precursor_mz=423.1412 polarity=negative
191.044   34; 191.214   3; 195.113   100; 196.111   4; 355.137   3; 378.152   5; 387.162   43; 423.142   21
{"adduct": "[M+Cl]-", "formula": "C17H23F3N4O3", "fragments": "387.162 C17H22F3N4O3-, 195.113 C10H15N2O2-", "neutral_losses": "ClH (hydrogen chloride) to 387.162", "groups": "amide; methoxy; urea; pyridine; trifluoromethyl", "smiles": "COc1cc(C(F)(F)F)ncc1NC(=O)NCCC(=O)NC1CCCCC1", "instrument": "Bruker timsTOF Pro 2", "collision_energy": "20 eV", "ccs": "192.9"}
